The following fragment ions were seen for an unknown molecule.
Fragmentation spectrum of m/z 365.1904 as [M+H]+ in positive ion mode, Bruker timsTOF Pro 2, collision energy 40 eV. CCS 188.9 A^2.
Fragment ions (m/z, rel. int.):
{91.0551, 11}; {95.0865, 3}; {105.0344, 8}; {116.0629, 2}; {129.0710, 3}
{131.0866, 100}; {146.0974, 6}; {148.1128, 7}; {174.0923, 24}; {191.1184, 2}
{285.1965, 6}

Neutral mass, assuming [M+H]+: 365.1904 - 1.0073 = 364.1831 Da.
Elemental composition C19H28N2O3S (+2.9 ppm, RDBE 7), picked from 55 formulas within 10 ppm.
Main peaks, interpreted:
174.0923 C11H12NO+, loss of C8H17NO2S
148.1128 C10H14N+, loss of C9H15NO3S
146.0974 C10H12N+, loss of C9H17NO3S
131.0866 C10H11+, loss of C9H18N2O3S
91.0551 C7H7+, loss of C12H22N2O3S; benzyl/tropylium
Solution: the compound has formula C19H28N2O3S and SMILES CS(=O)(=O)C1(CNC(=O)N2CCC(c3ccccc3)C2)CCCCC1.
The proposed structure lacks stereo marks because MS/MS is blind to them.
